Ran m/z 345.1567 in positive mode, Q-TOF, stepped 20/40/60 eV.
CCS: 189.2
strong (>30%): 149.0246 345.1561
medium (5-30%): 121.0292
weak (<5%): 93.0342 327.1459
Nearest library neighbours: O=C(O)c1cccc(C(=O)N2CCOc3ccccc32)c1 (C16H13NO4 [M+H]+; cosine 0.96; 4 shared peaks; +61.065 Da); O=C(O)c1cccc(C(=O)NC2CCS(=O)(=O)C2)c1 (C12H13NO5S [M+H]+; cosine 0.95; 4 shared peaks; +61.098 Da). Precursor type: [M+H]+. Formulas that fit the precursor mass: C10H26ClN6O3P (+0.5 ppm), C17H20N4O4 (+2.8 ppm), C19H27Cl2F (+5.9 ppm); 62 CHNOPSFCl formulas within 10 ppm. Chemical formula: C17H20N4O4. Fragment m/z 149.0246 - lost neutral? C9H16N4O. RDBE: 10. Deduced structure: O=c1[nH]nc(C2CCN(C(=O)c3ccc(C(=O)O)cc3)CC2)n1CC.
